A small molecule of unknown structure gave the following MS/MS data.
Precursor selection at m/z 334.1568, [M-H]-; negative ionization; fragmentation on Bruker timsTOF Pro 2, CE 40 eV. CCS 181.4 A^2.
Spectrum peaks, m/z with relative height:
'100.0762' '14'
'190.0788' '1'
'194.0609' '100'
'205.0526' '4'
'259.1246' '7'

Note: [M-H]- assumed; M = 334.1568 + 1.0073 = 335.1641 Da.
Searched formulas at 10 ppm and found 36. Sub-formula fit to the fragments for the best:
C20H21N3O2 +2.1 ppm, 100%
C12H22F5N3O2 +2.6 ppm, 99%
C13H18FN9O +6.7 ppm, 100%
Fragment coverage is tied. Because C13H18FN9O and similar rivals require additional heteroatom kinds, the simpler C20H21N3O2 is chosen (+2.1 ppm; RDBE 12).
Key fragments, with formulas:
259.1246 C18H15N2-, loss of C2H5NO2
205.0526 C14H7NO-, loss of C6H13N2O
194.0609 C13H8NO-, loss of C7H12N2O
100.0762 C5H10NO-, loss of C15H10N2O
Everything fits CNC(=O)C(C)(C)CNC(=O)c1ccccc1-c1ccccc1C#N, a C20H21N3O2 molecule.
